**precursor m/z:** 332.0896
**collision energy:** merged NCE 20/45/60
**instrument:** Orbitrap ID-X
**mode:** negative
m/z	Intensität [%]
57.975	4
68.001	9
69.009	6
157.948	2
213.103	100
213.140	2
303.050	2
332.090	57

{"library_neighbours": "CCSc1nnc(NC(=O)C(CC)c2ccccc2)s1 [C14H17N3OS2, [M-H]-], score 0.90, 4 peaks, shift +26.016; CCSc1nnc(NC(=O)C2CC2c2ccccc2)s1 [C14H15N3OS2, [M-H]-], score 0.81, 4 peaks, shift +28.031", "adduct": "[M-H]-", "formula": "C16H19N3OS2", "rdbe": "9", "smiles": "CCSc1nnc(NC(=O)C2(c3ccccc3)CCCC2)s1", "name": "N-[5-(ethylsulfanyl)-1,3,4-thiadiazol-2-yl]-1-phenylcyclopentanecarboxamide"}
